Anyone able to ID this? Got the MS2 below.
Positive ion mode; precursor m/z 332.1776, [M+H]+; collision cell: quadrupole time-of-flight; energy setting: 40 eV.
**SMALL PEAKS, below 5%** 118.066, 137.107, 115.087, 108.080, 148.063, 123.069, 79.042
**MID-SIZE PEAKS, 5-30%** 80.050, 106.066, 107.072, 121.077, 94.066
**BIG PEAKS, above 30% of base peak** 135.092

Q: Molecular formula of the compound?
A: C18H22FN3O2
Q: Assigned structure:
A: CC(C)n1ccc(C(=O)N2CC(c3ccccc3)C(F)(CO)C2)n1
